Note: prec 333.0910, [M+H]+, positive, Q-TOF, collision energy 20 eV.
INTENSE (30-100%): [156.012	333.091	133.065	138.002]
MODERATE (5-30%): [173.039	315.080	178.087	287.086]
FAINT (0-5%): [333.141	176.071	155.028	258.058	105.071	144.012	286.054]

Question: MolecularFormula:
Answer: C16H16N2O4S
Question: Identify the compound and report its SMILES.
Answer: O=C(O)c1csc(CCNC(=O)C2CCOc3ccccc32)n1
